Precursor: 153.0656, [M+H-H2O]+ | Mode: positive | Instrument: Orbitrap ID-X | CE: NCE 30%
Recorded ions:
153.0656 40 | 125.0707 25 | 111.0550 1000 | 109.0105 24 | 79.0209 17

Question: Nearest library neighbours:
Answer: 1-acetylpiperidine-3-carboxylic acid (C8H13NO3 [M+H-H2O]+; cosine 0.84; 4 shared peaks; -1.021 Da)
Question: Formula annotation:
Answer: C7H10N2O3
Question: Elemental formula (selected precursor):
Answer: C7H9N2O2+
Question: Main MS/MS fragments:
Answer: 111.0550 C5H7N2O+
Question: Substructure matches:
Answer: carboxylic acid; lactam
Question: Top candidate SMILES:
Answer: CC1=NNC(=O)C1CCC(=O)O
